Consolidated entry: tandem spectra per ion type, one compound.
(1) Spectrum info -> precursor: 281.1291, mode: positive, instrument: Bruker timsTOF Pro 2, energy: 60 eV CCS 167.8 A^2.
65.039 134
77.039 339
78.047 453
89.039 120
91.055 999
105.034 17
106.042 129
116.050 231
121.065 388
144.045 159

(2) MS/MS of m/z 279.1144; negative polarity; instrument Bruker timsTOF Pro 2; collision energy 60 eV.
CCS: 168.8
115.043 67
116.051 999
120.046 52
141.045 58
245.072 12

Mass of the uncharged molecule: 280.1218 from 281.1291 as [M+H]+, 280.1217 from 279.1144 as [M-H]-.
{"formula": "C17H16N2O2", "fragments": "from the [M-H]- precursor, 141.045 C9H5N2-, 120.046 C7H6NO-, 116.051 C8H6N-, 115.043 C8H5N-", "smiles": "COc1cccc(CNC(=O)c2c[nH]c3ccccc23)c1"}
